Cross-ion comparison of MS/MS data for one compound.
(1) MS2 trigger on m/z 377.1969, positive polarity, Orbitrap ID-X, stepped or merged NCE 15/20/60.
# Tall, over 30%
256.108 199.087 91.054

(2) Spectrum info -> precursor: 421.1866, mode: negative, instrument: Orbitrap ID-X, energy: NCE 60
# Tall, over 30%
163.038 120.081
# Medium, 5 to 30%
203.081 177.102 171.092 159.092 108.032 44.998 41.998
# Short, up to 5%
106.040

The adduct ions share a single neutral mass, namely 376.1896 from 377.1969 as [M+H]+; 376.1884 from 421.1866 as [M+HCOO]-.
- Top-ranked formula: C22H24N4O2
- What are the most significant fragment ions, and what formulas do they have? from the [M+HCOO]- precursor, 177.102 C10H13N2O-; 163.038 C7H5N3O2-; 120.081 C8H10N-; 108.032 C5H4N2O-; 41.998 CNO-
- Best-matching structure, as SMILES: Cc1cccc(C)c1NC(=O)CNC(=O)c1cnn(Cc2ccccc2)c1C
